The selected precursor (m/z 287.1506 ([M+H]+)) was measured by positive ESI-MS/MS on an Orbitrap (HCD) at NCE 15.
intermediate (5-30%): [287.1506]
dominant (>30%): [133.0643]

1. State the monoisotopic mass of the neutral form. 286.1430
2. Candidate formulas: C8H18N10S (-1.2 ppm), C15H18N4O2 (+1.2 ppm), C10H21F3N4S (-2.0 ppm), C13H23N2O3P (-4.6 ppm); 11 CHNOPSFCl formulas within 5 ppm
3. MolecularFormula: C15H18N4O2
4. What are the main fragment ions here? 133.0643 C9H9O+
5. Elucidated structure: C1C(n2cc(CO)nn2)CN1C(=O)c1cc(C)ccc1C
